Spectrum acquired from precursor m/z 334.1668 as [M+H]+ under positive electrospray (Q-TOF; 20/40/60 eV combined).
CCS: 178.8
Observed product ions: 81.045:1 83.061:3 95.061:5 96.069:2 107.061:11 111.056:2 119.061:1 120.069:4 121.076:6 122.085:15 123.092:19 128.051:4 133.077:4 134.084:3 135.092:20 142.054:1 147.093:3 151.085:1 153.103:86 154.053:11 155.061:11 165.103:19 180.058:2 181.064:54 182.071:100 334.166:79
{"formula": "C19H19N5O", "smiles": "C1(CNc2c(C#N)cnc3ccccc23)CCOC1c1nccn1C"}
